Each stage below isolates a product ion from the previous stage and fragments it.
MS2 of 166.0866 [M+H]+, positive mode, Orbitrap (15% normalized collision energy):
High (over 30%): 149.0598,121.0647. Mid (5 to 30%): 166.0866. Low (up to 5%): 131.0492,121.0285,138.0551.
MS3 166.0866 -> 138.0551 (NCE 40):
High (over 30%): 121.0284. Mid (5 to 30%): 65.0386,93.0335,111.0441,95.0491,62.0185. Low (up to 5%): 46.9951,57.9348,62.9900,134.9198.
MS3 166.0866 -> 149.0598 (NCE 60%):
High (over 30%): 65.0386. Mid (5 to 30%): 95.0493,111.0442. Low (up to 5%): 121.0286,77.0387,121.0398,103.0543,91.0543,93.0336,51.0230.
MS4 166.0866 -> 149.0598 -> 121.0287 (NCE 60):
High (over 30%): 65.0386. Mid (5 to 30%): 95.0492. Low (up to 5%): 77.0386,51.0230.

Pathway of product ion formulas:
C9H12NO2+ -(C2H4)-> C7H8NO2+
C9H12NO2+ -(H3N)-> C9H9O2+ -(C2H4)-> C7H5O2+
Molecular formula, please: C9H11NO2. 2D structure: CCOc1ccccc1C(N)=O. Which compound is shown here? 2-ETHOXYBENZAMIDE.
